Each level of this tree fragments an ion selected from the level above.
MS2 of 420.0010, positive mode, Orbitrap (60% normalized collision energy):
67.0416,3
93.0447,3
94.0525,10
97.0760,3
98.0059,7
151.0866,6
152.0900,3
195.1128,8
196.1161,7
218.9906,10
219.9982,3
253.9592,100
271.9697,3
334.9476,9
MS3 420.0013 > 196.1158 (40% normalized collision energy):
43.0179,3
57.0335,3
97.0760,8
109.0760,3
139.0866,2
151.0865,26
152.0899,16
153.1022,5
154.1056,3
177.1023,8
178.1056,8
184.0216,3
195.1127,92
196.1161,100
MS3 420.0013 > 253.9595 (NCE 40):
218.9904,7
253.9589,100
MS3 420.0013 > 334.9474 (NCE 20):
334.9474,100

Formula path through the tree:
C15H16Cl2N3O3S2+ -(C4H10N2O3S)-> C11H6Cl2NS+
C15H16Cl2N3O3S2+ -(C4H7NO)-> C11H9Cl2N2O2S2+
{"adduct": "[M+H]+", "formula": "C15H15Cl2N3O3S2", "class": "Thioethers / Aryl thioethers", "smiles": "CCCNC(=O)NS(=O)(=O)c1cnccc1Sc1ccc(Cl)c(Cl)c1", "name": "1-[[4-[(3,4-dichlorophenyl)thio]-3-pyridinyl]sulfonyl]-3-propylurea"}
